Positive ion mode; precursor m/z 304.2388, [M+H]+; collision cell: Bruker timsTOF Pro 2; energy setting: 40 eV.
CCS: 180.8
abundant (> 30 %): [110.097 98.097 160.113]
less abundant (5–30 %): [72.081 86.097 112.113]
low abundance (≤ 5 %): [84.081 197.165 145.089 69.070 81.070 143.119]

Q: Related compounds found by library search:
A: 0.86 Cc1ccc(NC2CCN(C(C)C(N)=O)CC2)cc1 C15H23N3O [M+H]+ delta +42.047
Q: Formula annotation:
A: C18H29N3O
Q: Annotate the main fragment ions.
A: 197.165 C11H21N2O+, 160.113 C11H14N+, 112.113 C7H14N+, 110.097 C7H12N+, 98.097 C6H12N+, 86.097 C5H12N+, 84.081 C5H10N+, 72.081 C4H10N+
Q: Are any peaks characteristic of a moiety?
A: 84.081 = tetrahydropyridinium (piperidine type)
Q: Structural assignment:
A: CCCNC(=O)C(C)N1CCC(Nc2ccc(C)cc2)CC1
